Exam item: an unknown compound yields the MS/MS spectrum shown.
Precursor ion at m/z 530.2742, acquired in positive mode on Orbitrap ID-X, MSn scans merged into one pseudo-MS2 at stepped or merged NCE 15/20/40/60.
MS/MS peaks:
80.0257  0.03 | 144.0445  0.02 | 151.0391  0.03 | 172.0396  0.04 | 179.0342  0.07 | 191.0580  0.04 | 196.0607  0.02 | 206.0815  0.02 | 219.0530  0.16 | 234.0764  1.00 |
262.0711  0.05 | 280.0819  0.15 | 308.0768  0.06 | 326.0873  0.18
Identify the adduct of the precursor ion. [M+H]+. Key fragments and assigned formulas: 326.0873 C14H16NO8+; 280.0819 C13H14NO6+; 234.0764 C12H12NO4+; 219.0530 C11H9NO4+; 179.0342 C9H7O4+. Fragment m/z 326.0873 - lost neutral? C15H24. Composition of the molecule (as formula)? C29H39NO8. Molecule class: Organic acids and derivatives > Carboxylic acids and derivatives > Amino acids, peptides, and analogues. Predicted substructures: carboxylic acid; lactam; phenol; methoxy; benzene ring; prenyl. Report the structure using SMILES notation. COc1cc2c(c(O)c1OCC=C(C)CCC=C(C)CCC=C(C)C)CN(C(CCC(=O)O)C(=O)O)C2=O.
